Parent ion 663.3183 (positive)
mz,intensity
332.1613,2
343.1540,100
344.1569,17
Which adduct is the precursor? [2M+Na]+
What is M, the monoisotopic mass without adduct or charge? 320.1637
Determine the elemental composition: C19H20N4O
Which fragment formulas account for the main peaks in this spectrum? 343.1540 C19H20N4NaO+
DBE: 12
Which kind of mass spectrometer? Bruker timsTOF Pro 2
CE: 20/40/60 eV combined
CCS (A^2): 242.8
